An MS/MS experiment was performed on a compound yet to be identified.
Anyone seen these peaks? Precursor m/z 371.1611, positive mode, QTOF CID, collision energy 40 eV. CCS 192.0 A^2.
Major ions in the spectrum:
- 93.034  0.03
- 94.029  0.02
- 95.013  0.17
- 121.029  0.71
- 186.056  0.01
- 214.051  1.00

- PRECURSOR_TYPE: [M+H]+
- Annotated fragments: 214.051 C12H8NO3+; 121.029 C7H5O2+; 95.013 C5H3O2+
- Which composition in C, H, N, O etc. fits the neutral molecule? C20H22N2O5
- Count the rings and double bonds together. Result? 11
- Present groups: ester; amide; benzene ring; piperidine; furan
- Molecular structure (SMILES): c1cc(NC(=O)c2ccco2)ccc1C(=O)N1CCCC(C(=O)OCC)C1
